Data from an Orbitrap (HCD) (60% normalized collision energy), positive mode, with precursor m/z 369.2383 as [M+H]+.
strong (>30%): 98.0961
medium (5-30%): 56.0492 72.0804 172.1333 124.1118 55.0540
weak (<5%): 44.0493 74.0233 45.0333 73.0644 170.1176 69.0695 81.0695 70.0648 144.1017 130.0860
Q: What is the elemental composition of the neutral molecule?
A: C19H32N2O5
Q: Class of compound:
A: Carboxylic acids and derivatives / Amino acids, peptides, and analogues
Q: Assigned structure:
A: CCCC(NC(C)C(=O)N1C(C(=O)O)CC2CCCCC21)C(=O)OCC
Q: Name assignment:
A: Perindopril
